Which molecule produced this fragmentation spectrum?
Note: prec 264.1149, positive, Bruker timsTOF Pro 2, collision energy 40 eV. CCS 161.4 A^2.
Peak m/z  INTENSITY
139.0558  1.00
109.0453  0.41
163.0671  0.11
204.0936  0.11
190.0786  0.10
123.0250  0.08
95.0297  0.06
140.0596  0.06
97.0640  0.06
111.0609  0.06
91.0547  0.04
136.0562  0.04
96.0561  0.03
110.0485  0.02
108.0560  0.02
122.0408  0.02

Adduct [M+H]+ -> M = 264.1149 - 1.0073 = 263.1076 Da
15 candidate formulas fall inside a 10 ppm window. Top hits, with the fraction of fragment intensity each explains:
C5H16ClF2N7O +1.3 ppm, 75%
C10H15F2N3O3 -2.0 ppm, 78%
C13H14FN3O2 +2.4 ppm, 92%
C11H19FNO3P -3.9 ppm, 74%
Going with C13H14FN3O2 here - most fragments fit it, +2.4 ppm off, RDBE 8.
Diagnostic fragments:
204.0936 C11H11FN3+, loss of C2H4O2
190.0786 C10H9FN3+, loss of C3H6O2
139.0558 C8H8FO+, loss of C5H7N3O
136.0562 C8H7FN+, loss of C5H8N2O2
123.0250 C7H4FO+, loss of C6H11N3O
111.0609 C7H8F+, loss of C6H7N3O2
109.0453 C7H6F+, loss of C6H9N3O2; fluorobenzyl
95.0297 C6H4F+, loss of C7H11N3O2
91.0547 C7H7+, loss of C6H8FN3O2; benzyl/tropylium
Fragmentation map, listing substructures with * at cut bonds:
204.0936 *C(Nc1cnn(C)c1)c1ccc(F)cc1
190.0786 *C(Nc1cnn(*)c1)c1ccc(F)cc1
139.0558 *C(=O)C(*)c1ccc(F)cc1
111.0609 *C(*)c1ccc(F)cc1
The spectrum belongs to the C13H14FN3O2 compound COC(=O)C(Nc1cnn(C)c1)c1ccc(F)cc1.
